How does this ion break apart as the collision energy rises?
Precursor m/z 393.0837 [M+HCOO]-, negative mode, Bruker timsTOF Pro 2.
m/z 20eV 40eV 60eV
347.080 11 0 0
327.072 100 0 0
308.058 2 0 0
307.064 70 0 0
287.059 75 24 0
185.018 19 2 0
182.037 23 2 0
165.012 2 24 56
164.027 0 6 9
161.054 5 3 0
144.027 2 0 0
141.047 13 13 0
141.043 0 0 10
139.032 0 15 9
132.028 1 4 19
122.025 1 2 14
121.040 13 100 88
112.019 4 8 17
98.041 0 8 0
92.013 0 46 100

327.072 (C15H14ClF2N2O2-) is most intense at low collision energy but is overtaken by 92.013 (C5H2NO-) at high collision energy.
Provide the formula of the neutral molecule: C15H16ClF3N2O2
Which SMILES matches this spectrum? c1ccc(C)c(Cl)c1CC(=O)N1CC(C(N)=O)C(C(F)(F)F)C1
